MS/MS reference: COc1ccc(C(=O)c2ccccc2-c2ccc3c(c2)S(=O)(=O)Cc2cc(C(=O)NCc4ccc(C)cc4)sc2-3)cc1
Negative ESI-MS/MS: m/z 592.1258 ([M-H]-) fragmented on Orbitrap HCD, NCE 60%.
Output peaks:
82.0293 173
93.0341 299
347.1070 164
349.0669 171
365.0631 211
366.0704 999
381.0942 290
